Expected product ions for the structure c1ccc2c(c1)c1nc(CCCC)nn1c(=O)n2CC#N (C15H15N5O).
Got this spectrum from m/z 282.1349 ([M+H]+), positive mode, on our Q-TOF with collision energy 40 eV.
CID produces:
103.0420	56
131.0371	43
144.0687	62
159.0431	75
172.0748	22
200.0702	999	C10H8N4O+
213.0783	461	C11H9N4O+
227.0934	73	C12H11N4O+
227.1293	29	C13H15N4+
239.0812	36	C12H9N5O+
282.1364	98	C15H16N5O+
CCS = 169.6
